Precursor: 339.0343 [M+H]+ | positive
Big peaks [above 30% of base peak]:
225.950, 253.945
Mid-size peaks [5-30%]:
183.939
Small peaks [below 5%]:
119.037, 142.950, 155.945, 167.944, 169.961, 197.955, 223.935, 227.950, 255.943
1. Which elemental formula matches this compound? C14H15BrN2O3
2. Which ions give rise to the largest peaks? 253.945 C9H5BrNO3+; 225.950 C8H5BrNO2+; 183.939 C6H3BrNO+
3. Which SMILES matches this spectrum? CN(CC(=C)C)C(=O)c1cc2c(cc1Br)NC(=O)CO2
4. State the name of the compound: 6-bromo-N-methyl-N-(2-methylprop-2-en-1-yl)-3-oxo-3,4-dihydro-2H-1,4-benzoxazine-7-carboxamide
5. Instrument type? Bruker timsTOF Pro 2
6. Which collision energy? 40 eV
7. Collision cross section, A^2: 167.2
